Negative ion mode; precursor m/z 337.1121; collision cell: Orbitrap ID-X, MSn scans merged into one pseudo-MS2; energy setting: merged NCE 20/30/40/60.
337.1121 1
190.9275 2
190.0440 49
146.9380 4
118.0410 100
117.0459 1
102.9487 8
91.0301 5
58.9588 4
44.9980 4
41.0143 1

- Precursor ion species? [M-H]-
- Mass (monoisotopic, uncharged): 338.1201
- From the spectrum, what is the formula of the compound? C18H18N4OS
- Precursor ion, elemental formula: C18H17N4OS-
- Which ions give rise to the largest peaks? 190.0440 C9H8N3S-; 91.0301 C5H3N2-
- Report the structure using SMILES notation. CCc1ccccc1NC(=O)Cc1csc(Nc2ccccn2)n1
